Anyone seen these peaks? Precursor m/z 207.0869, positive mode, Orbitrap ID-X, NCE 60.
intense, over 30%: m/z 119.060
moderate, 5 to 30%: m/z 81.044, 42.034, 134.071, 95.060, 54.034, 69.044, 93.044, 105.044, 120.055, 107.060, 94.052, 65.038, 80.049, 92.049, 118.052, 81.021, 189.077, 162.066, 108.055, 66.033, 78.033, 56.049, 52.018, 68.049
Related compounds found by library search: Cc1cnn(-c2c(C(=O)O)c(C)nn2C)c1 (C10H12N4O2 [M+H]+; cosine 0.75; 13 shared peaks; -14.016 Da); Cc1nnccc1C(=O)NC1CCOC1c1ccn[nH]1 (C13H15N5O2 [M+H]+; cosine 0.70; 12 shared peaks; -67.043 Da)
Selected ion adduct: [M+H]+
Formulas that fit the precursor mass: C9H18OS2 (-1.4 ppm), C8H14O6 (+2.8 ppm), C9H10N4O2 (-3.6 ppm)
Composition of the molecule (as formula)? C9H10N4O2
Precursor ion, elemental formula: C9H11N4O2+
Determine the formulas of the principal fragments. 105.044 C6H5N2+, 95.060 C5H7N2+, 93.044 C5H5N2+, 81.044 C4H5N2+, 69.044 C3H5N2+
Connectivity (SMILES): Cc1nn(C)c(-n2cccn2)c1C(=O)O
